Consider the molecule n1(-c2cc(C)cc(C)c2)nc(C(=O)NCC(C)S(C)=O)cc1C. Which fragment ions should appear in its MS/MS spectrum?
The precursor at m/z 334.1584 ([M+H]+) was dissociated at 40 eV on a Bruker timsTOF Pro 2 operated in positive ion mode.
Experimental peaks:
# HIGH, > 30 %
213.103
# MID, 5–30 %
170.084 212.119
